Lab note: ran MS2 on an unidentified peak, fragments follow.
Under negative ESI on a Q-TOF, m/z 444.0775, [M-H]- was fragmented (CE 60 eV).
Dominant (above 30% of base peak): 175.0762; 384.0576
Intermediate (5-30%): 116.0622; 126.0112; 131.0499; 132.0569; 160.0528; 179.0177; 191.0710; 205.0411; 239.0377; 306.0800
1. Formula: C21H20ClN3O4S
2. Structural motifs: ester; methoxy; aniline nitrogen; sulfonamide; benzene ring; pyrazole; aryl chloride
3. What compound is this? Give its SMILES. COC(=O)C1(c2ccc(S(=O)(=O)Nc3cc(C)nn3-c3ccc(Cl)cc3)cc2)CC1
4. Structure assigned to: methyl 1-(4-{[1-(4-chlorophenyl)-3-methyl-1H-pyrazol-5-yl]sulfamoyl}phenyl)cyclopropane-1-carboxylate
